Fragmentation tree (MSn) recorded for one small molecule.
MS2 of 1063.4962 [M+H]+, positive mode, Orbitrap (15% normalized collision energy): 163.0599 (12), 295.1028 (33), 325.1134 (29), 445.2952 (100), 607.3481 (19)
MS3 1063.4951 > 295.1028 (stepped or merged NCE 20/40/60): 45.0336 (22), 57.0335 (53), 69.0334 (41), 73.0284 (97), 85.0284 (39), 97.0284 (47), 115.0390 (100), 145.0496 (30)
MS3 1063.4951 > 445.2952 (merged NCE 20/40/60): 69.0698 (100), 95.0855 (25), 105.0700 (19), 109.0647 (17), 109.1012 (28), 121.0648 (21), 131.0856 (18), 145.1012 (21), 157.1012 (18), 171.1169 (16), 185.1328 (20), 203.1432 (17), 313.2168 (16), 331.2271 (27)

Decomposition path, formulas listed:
C50H79O24+ -(C23H38O19)-> C27H41O5+
Formula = C50H78O24
Smiles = C12(C)CC(O)C(OC3OC(CO)C(OC4OC(CO)C(O)C(OC5OCC(O)C(O)C5O)C4OC4OC(CO)C(O)C(O)C4O)C(O)C3O)CC1CCC1C2=CC(=O)C2(C)C1CC1OC3(CCC(C)CO3)C(C)C12
